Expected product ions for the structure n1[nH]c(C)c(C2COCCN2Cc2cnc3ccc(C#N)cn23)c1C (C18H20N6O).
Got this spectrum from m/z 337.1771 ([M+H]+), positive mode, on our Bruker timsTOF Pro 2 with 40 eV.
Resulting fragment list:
109.0766 , 1.000 <C6H9N2+>
144.0562 , 0.077 <C8H6N3+>
156.0564 , 0.083 <C9H6N3+>
158.0720 , 0.025 <C9H8N3+>
Ion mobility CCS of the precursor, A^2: 177.7
